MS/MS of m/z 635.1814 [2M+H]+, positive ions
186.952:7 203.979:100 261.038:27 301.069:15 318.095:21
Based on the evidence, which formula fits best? C12H19N3O3S2
How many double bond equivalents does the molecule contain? 5
Structure, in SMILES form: Cc1sc(C(=O)N2CC(C)NC(C)C2)cc1S(N)(=O)=O
Instrument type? Bruker timsTOF Pro 2
CE: 60 eV
CCS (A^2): 241.6
